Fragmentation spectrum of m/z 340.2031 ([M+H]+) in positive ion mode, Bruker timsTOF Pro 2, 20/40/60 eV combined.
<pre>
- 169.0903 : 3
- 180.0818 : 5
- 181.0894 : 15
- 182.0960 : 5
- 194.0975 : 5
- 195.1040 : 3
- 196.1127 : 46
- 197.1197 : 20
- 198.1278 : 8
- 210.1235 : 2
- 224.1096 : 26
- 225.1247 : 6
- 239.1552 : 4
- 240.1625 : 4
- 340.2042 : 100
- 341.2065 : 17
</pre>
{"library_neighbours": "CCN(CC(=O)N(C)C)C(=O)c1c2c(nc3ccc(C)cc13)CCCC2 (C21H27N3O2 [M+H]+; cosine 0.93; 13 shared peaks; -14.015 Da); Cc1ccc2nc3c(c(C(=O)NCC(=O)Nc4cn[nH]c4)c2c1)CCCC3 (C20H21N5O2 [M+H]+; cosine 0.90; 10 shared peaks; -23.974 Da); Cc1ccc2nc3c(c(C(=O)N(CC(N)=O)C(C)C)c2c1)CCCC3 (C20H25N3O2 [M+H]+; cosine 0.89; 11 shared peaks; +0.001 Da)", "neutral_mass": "339.1947", "candidate_formulas": "C17H26FN3O3 (0.0 ppm), C10H26FN9OS (-2.0 ppm), C19H30ClNO2 (-2.0 ppm), C20H25N3O2 (+3.4 ppm); 28 CHNOPSFCl formulas within 10 ppm", "formula": "C20H25N3O2", "fragments": "224.1096 C15H14NO+, 196.1127 C14H14N+, 181.0894 C13H11N+", "smiles": "Cc1ccc2nc3c(c(C(=O)N(C)CC(=O)N(C)C)c2c1)CCCC3"}
